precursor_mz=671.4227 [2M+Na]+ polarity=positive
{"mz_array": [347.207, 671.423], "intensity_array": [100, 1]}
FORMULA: C16H28N4O3
RDBE: 5
INSTRUMENT: Bruker timsTOF Pro 2
COLLISION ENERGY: 20/40/60 eV combined
CCS: 275.0
